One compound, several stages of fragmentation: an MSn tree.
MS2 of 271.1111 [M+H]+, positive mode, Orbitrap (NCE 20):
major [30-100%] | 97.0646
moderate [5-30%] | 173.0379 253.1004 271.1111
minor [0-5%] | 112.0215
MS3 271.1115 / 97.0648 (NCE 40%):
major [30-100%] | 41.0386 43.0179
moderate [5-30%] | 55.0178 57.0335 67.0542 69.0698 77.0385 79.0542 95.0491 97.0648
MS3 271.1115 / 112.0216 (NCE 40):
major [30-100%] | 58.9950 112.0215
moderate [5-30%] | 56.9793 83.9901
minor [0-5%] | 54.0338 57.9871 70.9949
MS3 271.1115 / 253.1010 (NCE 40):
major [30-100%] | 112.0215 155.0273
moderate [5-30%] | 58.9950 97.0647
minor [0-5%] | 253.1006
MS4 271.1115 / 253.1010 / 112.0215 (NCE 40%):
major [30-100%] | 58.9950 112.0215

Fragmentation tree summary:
C12H19N2O3S+, minus C6H10N2O2S gives C6H9O+
C12H19N2O3S+, minus C7H13NO3 gives C5H6NS+
C12H19N2O3S+, minus H2O gives C12H17N2O2S+, minus C7H11NO2 gives C5H6NS+
formula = C12H18N2O3S
smiles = CC(O)c1ncc(C(=O)NC2(C)CCOCC2)s1
